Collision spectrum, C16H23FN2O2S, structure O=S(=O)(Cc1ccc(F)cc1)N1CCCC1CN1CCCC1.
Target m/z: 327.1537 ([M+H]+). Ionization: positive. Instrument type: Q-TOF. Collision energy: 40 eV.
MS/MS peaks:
strong (>30%): 109.045 [C7H6F+]
medium (5-30%): 84.081 [C5H10N+] 192.120
weak (<5%): 83.030
